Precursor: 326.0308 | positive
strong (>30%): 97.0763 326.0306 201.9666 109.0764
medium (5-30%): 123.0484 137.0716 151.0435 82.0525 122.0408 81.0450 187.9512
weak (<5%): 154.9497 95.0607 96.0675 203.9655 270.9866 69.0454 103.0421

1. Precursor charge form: [M+H]+
2. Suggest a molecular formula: C13H13BrFN3O
3. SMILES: CCc1nccn1CC(=O)Nc1ccc(Br)cc1F
4. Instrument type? Bruker timsTOF Pro 2
5. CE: 40 eV
6. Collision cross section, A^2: 168.8
